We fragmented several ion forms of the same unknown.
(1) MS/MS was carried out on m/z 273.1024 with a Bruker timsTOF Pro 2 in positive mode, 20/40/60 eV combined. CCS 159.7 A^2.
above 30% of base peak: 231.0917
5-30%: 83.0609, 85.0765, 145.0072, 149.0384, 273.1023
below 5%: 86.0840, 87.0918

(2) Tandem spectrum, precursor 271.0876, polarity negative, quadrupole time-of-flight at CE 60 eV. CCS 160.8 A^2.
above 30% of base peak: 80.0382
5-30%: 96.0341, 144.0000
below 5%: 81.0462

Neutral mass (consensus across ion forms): 272.0951 from 273.1024 as [M+H]+, 272.0949 from 271.0876 as [M-H]-
Q: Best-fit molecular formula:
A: C10H16N4O3S
Q: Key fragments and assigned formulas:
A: from the [M+H]+ precursor, 231.0917 C8H15N4O2S+; 149.0384 C4H9N2O2S+; 145.0072 C4H5N2O2S+; 85.0765 C4H9N2+; 83.0609 C4H7N2+
Q: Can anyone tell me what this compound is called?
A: 1-{4-[(5-methyl-1H-pyrazol-4-yl)sulfonyl]piperazin-1-yl}ethan-1-one
Q: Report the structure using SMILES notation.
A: CC(=O)N1CCN(S(=O)(=O)c2cn[nH]c2C)CC1
